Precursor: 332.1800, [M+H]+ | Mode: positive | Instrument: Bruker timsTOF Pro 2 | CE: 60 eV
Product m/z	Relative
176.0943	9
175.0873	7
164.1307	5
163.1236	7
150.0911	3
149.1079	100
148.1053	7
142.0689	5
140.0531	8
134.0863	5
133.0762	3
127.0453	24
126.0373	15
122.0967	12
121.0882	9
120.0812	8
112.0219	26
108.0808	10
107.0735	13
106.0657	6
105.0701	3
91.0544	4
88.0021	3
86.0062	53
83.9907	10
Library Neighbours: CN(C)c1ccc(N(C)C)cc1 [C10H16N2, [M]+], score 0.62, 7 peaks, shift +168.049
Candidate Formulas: C15H23F6N (-2.3 ppm), C18H25N3OS (+2.7 ppm), C15H21N7O2 (-8.9 ppm); 35 CHNOPSFCl formulas within 10 ppm
Formula: C18H25N3OS
Rdbe: 8
Smiles: Cc1cc(N(C)C)cc(C)c1NC(=O)c1cnc(C(C)(C)C)s1
